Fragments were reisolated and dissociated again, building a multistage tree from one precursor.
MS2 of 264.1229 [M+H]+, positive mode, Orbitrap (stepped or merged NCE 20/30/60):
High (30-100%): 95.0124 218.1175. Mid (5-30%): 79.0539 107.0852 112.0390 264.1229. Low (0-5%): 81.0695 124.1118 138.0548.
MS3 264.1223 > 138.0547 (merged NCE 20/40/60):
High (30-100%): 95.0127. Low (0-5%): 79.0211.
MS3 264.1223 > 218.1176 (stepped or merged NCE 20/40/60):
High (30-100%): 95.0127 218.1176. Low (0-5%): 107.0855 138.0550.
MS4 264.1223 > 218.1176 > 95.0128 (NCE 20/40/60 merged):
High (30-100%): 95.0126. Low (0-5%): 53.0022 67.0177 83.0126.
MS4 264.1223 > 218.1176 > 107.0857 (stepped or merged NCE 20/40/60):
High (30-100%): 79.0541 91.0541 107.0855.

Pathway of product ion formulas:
C14H18NO4+ -(C7H10O2)-> C7H8NO2+
C14H18NO4+ -(CH2O2)-> C13H16NO2+ -(C8H13N)-> C5H3O2+
C14H18NO4+ -(CH2O2)-> C13H16NO2+ -(C5H5NO2)-> C8H11+
- Neutral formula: C14H17NO4
- Deduced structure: O=C(O)C1CC2CCCCC2N1C(=O)c1ccco1
